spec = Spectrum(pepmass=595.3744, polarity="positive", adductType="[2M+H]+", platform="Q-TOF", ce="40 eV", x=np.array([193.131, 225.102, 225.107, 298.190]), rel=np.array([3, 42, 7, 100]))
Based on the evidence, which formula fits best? C18H23N3O. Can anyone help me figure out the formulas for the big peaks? 298.190 C18H24N3O+, 225.102 C14H13N2O+. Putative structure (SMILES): CCN(CC)C(=O)c1ccc(NCc2cccnc2C)cc1.
